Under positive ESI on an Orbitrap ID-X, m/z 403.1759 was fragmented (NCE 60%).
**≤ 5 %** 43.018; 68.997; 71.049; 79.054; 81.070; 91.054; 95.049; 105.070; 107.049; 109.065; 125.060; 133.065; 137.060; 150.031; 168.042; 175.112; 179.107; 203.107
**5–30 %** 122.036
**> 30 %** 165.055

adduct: [M+H]+
formula: C22H26O7
fragments: 165.055 C9H9O3+; 150.031 C8H6O3+; 122.036 C7H6O2+
smiles: c1(C(=O)OC2CC3=C(COC(CCC)=C3)C(=O)C2(C)O)c(C)cc(OC)cc1O
